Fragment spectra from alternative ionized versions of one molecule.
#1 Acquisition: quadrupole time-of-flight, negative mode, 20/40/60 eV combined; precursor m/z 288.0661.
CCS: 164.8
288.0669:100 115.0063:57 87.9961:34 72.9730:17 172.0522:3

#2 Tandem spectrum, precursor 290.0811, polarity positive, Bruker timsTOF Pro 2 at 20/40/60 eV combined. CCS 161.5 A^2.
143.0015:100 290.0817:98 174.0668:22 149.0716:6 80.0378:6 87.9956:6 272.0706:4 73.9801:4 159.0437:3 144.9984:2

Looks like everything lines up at 289.0734 from 288.0661 as [M-H]-, 289.0738 from 290.0811 as [M+H]+ neutral.
Question: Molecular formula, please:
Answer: C13H12ClN5O
Question: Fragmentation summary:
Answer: from the [M-H]- precursor, 172.0522 C9H6N3O-; 115.0063 C4H4ClN2-
Question: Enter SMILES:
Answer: Cn1ncc(Cl)c1C(=O)Nc1nc2ccccc2n1C
